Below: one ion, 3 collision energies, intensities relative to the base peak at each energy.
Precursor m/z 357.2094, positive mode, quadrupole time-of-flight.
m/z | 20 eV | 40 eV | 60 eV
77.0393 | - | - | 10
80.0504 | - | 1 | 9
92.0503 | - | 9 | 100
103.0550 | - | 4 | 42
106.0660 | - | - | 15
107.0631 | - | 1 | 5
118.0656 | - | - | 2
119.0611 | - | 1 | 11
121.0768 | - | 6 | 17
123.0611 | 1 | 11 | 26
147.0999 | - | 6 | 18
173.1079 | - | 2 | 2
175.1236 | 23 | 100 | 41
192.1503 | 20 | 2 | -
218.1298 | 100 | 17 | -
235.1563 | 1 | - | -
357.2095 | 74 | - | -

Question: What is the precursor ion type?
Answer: [M+H]+
Question: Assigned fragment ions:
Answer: 218.1298 C12H16N3O+; 123.0611 C8H8F+
Question: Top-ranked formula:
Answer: C20H25FN4O
Question: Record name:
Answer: 1-[1-(2-fluorophenyl)ethyl]-3-{1-[(pyridin-4-yl)methyl]piperidin-4-yl}urea
Question: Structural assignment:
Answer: CC(NC(=O)NC1CCN(Cc2ccncc2)CC1)c1ccccc1F
